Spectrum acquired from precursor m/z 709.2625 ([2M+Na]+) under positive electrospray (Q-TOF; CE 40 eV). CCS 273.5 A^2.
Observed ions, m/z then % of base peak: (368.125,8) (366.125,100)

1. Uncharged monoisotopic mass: 343.1354
2. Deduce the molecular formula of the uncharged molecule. C18H21N3O2S
